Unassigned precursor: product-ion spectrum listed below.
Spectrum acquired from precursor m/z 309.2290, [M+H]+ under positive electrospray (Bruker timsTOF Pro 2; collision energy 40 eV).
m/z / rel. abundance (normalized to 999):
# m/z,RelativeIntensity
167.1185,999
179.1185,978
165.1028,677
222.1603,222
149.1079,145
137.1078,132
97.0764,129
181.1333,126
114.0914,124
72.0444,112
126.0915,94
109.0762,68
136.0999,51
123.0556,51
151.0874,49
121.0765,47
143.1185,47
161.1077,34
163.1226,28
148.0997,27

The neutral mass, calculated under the [M+H]+ assumption, is 309.2290 - 1.0073 = 308.2217 Da.
At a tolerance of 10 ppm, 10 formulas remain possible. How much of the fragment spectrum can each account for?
C16H28N4O2 +1.6 ppm, 96%
C11H29ClN8 +4.4 ppm, 41%
C9H25FN10O +6.6 ppm, 45%
With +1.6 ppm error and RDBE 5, C16H28N4O2 fits the fragments better than the alternatives.
MS2 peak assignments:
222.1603 C12H20N3O+, loss of C4H9NO
181.1333 C10H17N2O+, loss of C6H12N2O
179.1185 C10H15N2O+, loss of C6H14N2O
167.1185 C9H15N2O+, loss of C7H14N2O
165.1028 C9H13N2O+, loss of C7H16N2O
149.1079 C9H13N2+, loss of C7H16N2O2
137.1078 C8H13N2+, loss of C8H16N2O2
114.0914 C6H12NO+, loss of C10H17N3O
97.0764 C5H9N2+, loss of C11H20N2O2
Each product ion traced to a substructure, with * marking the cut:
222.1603 *C(C)NCC1CCOC1c1nccn1CC
181.1333 *CC1CCOC1c1nccn1CC
179.1185 *CC1CCOC1c1nccn1CC
167.1185 *C1CCOC1c1nccn1CC
The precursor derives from 3-({[(2R,3S)-2-(1-ethyl-1H-imidazol-2-yl)oxolan-3-yl]methyl}amino)-N,N-dimethylbutanamide (C16H28N4O2), SMILES CCn1ccnc1C1OCCC1CNC(C)CC(=O)N(C)C.
